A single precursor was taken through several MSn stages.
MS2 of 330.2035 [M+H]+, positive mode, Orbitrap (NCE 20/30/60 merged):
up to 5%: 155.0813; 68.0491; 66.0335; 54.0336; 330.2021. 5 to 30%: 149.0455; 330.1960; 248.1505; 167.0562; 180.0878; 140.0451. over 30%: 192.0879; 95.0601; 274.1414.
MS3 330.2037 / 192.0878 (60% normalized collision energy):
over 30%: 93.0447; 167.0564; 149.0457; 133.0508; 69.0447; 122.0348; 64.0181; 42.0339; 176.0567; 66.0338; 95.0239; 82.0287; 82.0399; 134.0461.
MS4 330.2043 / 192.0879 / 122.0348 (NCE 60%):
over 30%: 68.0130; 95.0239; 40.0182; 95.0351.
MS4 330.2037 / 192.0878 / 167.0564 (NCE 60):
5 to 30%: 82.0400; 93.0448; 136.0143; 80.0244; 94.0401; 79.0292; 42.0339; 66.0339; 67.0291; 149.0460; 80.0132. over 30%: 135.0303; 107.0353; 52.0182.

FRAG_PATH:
C16H24N7O+, minus C8H14N2 gives C8H10N5O+
Q: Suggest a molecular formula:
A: C16H23N7O
Q: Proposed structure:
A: COc1nc(N(C)Cc2cnn(C)c2)nc2c1cnn2C(C)(C)C
